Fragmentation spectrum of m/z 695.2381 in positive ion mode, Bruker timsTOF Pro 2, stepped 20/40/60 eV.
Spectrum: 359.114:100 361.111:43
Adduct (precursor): [2M+Na]+. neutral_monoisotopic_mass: 336.1241. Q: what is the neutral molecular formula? C17H21ClN2O3. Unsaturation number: 8.
